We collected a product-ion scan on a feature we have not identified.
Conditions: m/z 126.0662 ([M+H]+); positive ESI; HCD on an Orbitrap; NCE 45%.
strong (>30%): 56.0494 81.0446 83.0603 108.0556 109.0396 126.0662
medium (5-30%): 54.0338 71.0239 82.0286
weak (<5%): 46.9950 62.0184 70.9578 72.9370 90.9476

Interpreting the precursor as [M+H]+ gives M = 126.0662 - 1.0073, i.e. 125.0589 Da.
We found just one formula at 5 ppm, C5H7N3O, with +0.1 ppm error and RDBE 4.
Breaking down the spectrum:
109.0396 C5H5N2O+, loss of ammonia (H3N)
108.0556 C5H6N3+, loss of water (H2O)
83.0603 C4H7N2+, loss of CHNO
81.0446 C4H5N2+, loss of CH3NO
What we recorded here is 5-Methylcytosine, with formula C5H7N3O and SMILES Cc1cnc(=O)[nH]c1N.
Predicted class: Organoheterocyclic compounds > Diazines > Pyrimidines and pyrimidine derivatives
Reported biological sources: Luffa aegyptiaca, Luffa acutangula, Coccinia grandis, among others
